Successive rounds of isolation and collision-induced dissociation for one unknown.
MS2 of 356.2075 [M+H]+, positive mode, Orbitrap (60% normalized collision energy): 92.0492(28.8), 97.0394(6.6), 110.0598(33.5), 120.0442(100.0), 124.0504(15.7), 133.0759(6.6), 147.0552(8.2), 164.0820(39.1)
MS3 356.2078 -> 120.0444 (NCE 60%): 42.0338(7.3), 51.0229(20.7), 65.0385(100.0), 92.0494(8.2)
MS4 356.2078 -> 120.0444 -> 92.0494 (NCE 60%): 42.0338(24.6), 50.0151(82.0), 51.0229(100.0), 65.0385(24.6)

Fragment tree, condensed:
C19H26N5O2+ -(C12H20N4O)-> C7H6NO+ -(CO)-> C6H6N+
Which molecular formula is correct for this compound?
C19H25N5O2
Report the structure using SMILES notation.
CCCOc1nccnc1N1CCC(N(C)C(=O)c2ccc(C)nc2)C1
Name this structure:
N,6-DIMETHYL-N-[1-(3-PROPOXYPYRAZIN-2-YL)PYRROLIDIN-3-YL]PYRIDINE-3-CARBOXAMIDE
